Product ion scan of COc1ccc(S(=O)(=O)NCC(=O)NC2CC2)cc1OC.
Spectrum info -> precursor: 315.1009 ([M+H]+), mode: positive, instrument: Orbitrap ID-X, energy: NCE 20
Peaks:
58.065 61 C3H8N+
70.065 4 C4H8N+
97.076 16 C5H9N2+
153.055 12
155.070 24
165.066 12
185.027 10 C8H9O3S+
201.022 100 C8H9O4S+
230.049 10 C9H12NO4S+
258.080 3
